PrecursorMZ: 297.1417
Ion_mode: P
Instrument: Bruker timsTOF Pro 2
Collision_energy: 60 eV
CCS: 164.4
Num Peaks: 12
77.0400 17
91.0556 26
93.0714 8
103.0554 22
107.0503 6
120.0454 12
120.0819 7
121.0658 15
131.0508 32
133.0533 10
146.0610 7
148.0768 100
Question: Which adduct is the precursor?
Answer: [M+H]+
Question: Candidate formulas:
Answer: C10H24N4O2S2 (+1.2 ppm), C15H18F2N2O2 (+2.7 ppm), C9H20N4O7 (+4.1 ppm), C8H21N6O4P (-6.0 ppm), C12H25ClN2O2S (+6.4 ppm); 26 CHNOPSFCl formulas within 10 ppm
Question: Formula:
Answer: C15H18F2N2O2
Question: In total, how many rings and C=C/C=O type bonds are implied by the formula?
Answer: 7
Question: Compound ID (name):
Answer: 5-(3,3-difluoropiperidine-1-carbonyl)-2,3,4,5-tetrahydro-1,4-benzoxazepine
Question: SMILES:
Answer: C1(C(=O)N2CCCC(F)(F)C2)NCCOc2ccccc21
